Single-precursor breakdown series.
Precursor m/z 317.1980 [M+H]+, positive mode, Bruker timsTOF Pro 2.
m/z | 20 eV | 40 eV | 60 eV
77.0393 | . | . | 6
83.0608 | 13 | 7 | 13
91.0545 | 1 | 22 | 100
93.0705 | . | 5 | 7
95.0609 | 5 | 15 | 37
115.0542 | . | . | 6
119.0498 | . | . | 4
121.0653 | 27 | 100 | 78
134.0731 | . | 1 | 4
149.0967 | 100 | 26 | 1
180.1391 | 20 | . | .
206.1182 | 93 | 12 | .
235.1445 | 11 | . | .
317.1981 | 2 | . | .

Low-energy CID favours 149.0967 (C10H13O+), whereas high-energy CID favours 91.0545 (C7H7+).
Fragment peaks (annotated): 235.1445 C13H19N2O2+; 206.1182 C12H16NO2+; 180.1391 C11H18NO+; 149.0967 C10H13O+; 121.0653 C8H9O+; 95.0609 C5H7N2+; 91.0545 C7H7+; 83.0608 C4H7N2+
Formula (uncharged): C17H24N4O2
In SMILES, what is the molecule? COc1ccccc1CC(C)N(C)C(=O)NCc1cnn(C)c1
